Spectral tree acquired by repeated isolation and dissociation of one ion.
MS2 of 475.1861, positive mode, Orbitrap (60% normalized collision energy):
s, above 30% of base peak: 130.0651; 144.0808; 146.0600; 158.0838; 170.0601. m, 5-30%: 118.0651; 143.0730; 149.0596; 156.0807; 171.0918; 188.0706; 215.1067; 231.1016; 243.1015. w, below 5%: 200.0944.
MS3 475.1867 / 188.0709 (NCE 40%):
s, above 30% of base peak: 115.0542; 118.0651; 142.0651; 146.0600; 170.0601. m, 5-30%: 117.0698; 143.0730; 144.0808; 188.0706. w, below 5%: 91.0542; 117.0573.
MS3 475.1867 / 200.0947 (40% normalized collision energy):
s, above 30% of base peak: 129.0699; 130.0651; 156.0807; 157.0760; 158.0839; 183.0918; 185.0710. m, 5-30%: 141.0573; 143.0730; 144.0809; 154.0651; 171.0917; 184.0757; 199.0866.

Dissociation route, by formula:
C27H27N2O6+, minus C16H17NO4 gives C11H10NO2+
C27H27N2O6+, minus C15H15O5 gives C12H12N2O+
{"adduct": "[M+H]+", "formula": "C27H26N2O6", "class": "Organic acids and derivatives > Carboxylic acids and derivatives", "smiles": "Cc1c(OCC(=O)NC(Cc2c[nH]c3ccccc23)C(=O)O)ccc2c3c(c(=O)oc12)CCCC3", "name": "EiM07-17243"}
